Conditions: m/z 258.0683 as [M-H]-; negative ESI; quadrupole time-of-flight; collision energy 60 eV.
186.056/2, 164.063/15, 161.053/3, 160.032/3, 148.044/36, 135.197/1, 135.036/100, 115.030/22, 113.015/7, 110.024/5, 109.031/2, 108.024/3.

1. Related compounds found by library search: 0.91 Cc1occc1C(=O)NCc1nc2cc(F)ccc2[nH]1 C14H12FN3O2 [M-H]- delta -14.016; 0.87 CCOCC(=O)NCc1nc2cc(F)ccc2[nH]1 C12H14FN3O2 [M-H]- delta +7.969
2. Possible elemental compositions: C13H10FN3O2 (-0.5 ppm), C14H14NO2P (-2.5 ppm), C6H15F2N5S2 (+7.3 ppm), C13H13N3OS (-9.1 ppm), C7H12F3N3O4 (-9.3 ppm); 25 CHNOPSFCl formulas within 10 ppm
3. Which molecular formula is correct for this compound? C13H10FN3O2
4. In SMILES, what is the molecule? c1cocc1C(=O)NCc1nc2cc(F)ccc2[nH]1
